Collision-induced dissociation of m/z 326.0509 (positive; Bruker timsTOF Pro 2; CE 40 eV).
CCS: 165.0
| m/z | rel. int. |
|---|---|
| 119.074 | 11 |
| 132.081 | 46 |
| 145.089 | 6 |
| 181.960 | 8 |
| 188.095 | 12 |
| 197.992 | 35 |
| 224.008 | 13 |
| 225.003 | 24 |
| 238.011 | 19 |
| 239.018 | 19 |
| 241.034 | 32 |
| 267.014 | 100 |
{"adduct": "[M+H]+", "formula": "C13H16BrN3O2", "fragments": "267.014 C11H12BrN2O+, 197.992 C8H9BrN+, 132.081 C9H10N+", "smiles": "NC(=O)CC(=O)N1CCN(c2cccc(Br)c2)CC1"}
